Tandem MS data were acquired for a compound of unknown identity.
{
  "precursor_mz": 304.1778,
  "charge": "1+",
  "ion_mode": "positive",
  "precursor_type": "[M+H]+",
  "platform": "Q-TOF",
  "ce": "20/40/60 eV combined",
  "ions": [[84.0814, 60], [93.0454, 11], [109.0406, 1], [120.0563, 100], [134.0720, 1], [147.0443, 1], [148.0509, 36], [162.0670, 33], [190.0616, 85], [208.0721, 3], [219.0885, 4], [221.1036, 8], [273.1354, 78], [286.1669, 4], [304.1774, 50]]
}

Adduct [M+H]+ -> M = 304.1778 - 1.0073 = 303.1705 Da
Of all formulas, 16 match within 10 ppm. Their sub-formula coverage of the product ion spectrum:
C15H21N5O2 +3.3 ppm, 99%
C10H22ClN9 +6.1 ppm, 75%
C10H19F2N9 -8.7 ppm, 57%
No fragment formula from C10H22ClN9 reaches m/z 286.1669, yet C15H21N5O2 explains it as C15H20N5O+.
Fragment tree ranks C15H21N5O2 first (+3.3 ppm, RDBE 8).
Top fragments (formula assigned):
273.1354 C14H17N4O2+, loss of methylamine (CH5N)
190.0616 C9H8N3O2+, loss of C6H14N2
162.0670 C8H8N3O+, loss of C7H14N2O
148.0509 C7H6N3O+, loss of C8H16N2O
120.0563 C6H6N3+, loss of C9H16N2O2
93.0454 C5H5N2+, loss of C10H17N3O2
84.0814 C5H10N+, loss of C10H12N4O2; tetrahydropyridinium (piperidine type)
Substructures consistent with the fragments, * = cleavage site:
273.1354 *C1CCCN(C(=O)c2nc(-c3cnn(C)c3)oc2C)C1
190.0616 *C(=O)c1nc(-c2cnn(C)c2)oc1C
162.0670 *c1nc(-c2cnn(C)c2)oc1C
Candidate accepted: CNC1CCCN(C(=O)c2nc(-c3cnn(C)c3)oc2C)C1, C15H21N5O2.
